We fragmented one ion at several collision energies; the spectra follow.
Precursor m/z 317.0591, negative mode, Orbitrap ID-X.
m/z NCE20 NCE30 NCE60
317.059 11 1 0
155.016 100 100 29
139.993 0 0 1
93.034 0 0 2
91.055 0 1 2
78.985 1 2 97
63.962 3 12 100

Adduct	[M-H]-
Fragments	78.985 CH3O2S-, 63.962 O2S-
Formula	C15H14N2O4S
Smiles	Cc1oc(NC(=O)CS(=O)(=O)c2ccccc2)c(C#N)c1C
